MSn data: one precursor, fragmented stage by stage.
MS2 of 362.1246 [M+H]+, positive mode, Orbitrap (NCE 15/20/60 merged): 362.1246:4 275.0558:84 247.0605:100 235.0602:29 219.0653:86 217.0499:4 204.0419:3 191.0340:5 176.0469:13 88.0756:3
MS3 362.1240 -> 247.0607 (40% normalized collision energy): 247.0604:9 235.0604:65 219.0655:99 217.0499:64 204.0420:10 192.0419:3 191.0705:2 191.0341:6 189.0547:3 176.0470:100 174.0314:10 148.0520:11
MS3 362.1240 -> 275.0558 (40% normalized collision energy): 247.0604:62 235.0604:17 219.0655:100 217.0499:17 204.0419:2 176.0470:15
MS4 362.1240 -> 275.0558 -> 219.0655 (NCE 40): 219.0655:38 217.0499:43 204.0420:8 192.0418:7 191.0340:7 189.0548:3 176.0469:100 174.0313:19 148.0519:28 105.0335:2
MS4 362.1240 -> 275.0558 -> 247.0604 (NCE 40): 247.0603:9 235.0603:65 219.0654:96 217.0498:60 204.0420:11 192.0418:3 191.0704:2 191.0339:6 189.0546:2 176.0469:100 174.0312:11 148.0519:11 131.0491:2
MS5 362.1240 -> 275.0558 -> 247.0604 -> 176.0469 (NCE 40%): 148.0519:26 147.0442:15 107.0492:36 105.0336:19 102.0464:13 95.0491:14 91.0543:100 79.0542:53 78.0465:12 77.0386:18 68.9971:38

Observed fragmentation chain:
C18H20NO7+ -(C5H9NO2)-> C13H11O5+
C18H20NO7+ -(C4H9NO)-> C14H11O6+ -(C2O2)-> C12H11O4+
C18H20NO7+ -(C4H9NO)-> C14H11O6+ -(CO)-> C13H11O5+ -(C3H3O2)-> C10H8O3+
Assigned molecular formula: C18H19NO7
Give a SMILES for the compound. COc1cc2c(C)c(CC(=O)N3CCOCC3)c(=O)oc2c(C=O)c1O
Chemical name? 7-Hydroxy-6-methoxy-4-methyl-3-(2-morpholino-2-oxoethyl)-2-oxo-2H-chromene-8-carbaldehyde
